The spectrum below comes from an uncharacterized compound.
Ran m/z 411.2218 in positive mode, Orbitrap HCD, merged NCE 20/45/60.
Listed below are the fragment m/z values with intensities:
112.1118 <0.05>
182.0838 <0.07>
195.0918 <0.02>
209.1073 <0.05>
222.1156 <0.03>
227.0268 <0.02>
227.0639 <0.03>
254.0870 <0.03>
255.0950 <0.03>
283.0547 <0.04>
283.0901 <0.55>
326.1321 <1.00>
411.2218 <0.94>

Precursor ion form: [M+H]+. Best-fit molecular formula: C23H30N4OS. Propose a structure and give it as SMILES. O=C(NCCN1CCCCC1)c1ccc(-c2ccc(N3CCSCC3)nc2)cc1. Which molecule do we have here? N-[2-(PIPERIDIN-1-YL)ETHYL]-4-[6-(THIOMORPHOLIN-4-YL)PYRIDIN-3-YL]BENZAMIDE.
